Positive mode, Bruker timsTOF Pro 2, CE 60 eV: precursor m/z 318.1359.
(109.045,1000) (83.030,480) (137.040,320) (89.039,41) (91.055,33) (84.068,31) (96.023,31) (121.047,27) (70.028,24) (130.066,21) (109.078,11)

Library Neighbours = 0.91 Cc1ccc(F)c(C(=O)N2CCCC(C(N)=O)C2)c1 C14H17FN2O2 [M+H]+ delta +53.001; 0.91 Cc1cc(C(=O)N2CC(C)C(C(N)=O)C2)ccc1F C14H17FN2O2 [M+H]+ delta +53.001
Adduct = [M+H]+
Neutral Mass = 317.1288
Formula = C15H16FN5O2
Precursor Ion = C15H17FN5O2+
Diagnostic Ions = 109.045 = fluorobenzyl
Smiles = Cc1ccc(C(=O)N2CCN(C(=O)c3c[nH]nn3)CC2)cc1F
